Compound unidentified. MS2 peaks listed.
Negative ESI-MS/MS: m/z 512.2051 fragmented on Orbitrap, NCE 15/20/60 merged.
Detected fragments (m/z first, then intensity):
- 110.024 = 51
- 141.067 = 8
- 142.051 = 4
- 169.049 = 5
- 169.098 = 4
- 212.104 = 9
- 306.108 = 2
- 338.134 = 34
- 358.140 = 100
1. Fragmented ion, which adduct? [M+HCOO]-
2. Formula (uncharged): C22H30FN3O7
3. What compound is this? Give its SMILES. COC(=O)CC(NC(=O)C(C)NC(=O)C(NC(=O)OCc1ccccc1)C(C)C)C(=O)CF
